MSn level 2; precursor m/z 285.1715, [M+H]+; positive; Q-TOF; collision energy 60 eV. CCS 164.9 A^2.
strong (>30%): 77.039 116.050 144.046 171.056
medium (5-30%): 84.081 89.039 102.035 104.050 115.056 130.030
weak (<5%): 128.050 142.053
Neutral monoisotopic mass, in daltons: 284.1637. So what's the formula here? C16H20N4O. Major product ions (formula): 171.056 C10H7N2O+, 142.053 C9H6N2+, 128.050 C9H6N+, 84.081 C5H10N+, 77.039 C6H5+. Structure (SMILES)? CNCC1CCN(C(=O)c2c[nH]nc2-c2ccccc2)C1.
